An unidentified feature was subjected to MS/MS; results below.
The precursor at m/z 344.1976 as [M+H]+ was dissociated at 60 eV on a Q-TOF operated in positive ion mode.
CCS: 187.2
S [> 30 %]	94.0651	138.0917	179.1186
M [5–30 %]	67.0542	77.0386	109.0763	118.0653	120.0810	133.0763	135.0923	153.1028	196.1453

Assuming [M+H]+, what neutral mass results? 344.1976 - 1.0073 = 343.1903 Da.
Mass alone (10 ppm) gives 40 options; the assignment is C19H25N3O3, error +2.1 ppm, RDBE 9.
Fragments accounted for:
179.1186 C10H15N2O+, loss of C9H11NO2
153.1028 C8H13N2O+, loss of C11H13NO2
138.0917 C8H12NO+, loss of C11H14N2O2
135.0923 C8H11N2+, loss of C11H15NO3
120.0810 C8H10N+, loss of C11H16N2O3
Observed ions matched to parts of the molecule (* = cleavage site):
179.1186 *C1CCc2c(nc(C)n2CCO)C1
135.0923 *C1CCc2c(nc(C)n2*)C1
Solution: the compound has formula C19H25N3O3 and SMILES Cc1cc(C)c(O)c(C(=O)NC2CCc3c(nc(C)n3CCO)C2)c1.
